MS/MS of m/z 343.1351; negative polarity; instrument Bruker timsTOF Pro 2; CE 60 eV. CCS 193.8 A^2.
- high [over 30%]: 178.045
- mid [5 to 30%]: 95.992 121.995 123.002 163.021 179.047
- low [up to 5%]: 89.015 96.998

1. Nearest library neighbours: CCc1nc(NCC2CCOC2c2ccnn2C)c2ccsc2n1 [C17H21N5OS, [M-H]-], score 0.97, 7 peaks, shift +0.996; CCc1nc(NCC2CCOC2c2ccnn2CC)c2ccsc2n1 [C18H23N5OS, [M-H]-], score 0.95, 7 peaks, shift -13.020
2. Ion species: [M-H]-
3. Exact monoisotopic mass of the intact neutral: 344.1419
4. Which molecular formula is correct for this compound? C16H20N6OS
5. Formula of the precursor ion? C16H19N6OS-
6. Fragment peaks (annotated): 178.045 C8H8N3S-; 89.015 C5HN2-
7. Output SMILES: c12ccsc1nc(CC)nc2NCc1nnc(C2CCOCC2)[nH]1
